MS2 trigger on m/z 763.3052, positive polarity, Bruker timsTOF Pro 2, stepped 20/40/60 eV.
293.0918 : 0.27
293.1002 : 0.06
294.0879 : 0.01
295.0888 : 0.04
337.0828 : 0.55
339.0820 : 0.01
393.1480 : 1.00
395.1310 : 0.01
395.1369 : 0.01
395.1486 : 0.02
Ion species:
[2M+Na]+
State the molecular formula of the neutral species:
C17H26N2O5S
IHD?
6
Detected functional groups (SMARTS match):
methoxy, sulfonamide, carbamate, benzene ring, piperidine
Structure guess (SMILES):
COc1ccc(S(=O)(=O)NC2CCN(C(=O)OC(C)(C)C)CC2)cc1
